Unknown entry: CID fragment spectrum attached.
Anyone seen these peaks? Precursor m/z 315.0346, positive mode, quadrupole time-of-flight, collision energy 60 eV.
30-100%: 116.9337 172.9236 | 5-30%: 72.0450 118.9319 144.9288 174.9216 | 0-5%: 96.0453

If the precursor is [M+H]+, then M = 315.0346 - 1.0073 = 314.0273 Da.
Elemental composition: C12H15BrN2O3, +2.3 ppm, RDBE 6.
Observed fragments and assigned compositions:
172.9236 C5H2BrO2+, loss of C7H14N2O
144.9288 C4H2BrO+, loss of C8H14N2O2
116.9337 C3H2Br+, loss of C9H14N2O3
96.0453 C5H6NO+, loss of C7H10BrNO2
72.0450 C3H6NO+, loss of C9H10BrNO2
The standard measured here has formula C12H15BrN2O3 and structure CN(C)C(=O)C1CCN(C(=O)c2cc(Br)co2)C1.
